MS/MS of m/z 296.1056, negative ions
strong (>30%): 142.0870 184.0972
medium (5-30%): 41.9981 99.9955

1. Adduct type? [M-H]-
2. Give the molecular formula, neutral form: C15H20ClNO3
3. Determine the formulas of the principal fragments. 184.0972 C9H14NO3-, 142.0870 C7H12NO2-
4. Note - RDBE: 6
5. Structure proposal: O=C(O)CC1CCN(CC(O)c2cccc(Cl)c2)CC1
6. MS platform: Orbitrap ID-X
7. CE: 45% (normalized)
